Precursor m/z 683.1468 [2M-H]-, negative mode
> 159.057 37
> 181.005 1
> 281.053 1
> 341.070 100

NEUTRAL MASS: 342.0771
FORMULA: C18H15ClN2O3
FRAGMENTS: 341.070 C18H14ClN2O3-, 159.057 C9H7N2O-
SMILES: O=C(O)CC(NC(=O)c1cccc2[nH]ccc12)c1cccc(Cl)c1
INSTRUMENT: Bruker timsTOF Pro 2
COLLISION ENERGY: 20/40/60 eV combined
CCS: 244.8
